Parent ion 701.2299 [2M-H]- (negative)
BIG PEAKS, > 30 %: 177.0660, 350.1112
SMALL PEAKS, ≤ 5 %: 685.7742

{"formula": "C12H19F2N5O3S", "instrument": "Bruker timsTOF Pro 2", "collision_energy": "20 eV", "ccs": "255.0"}
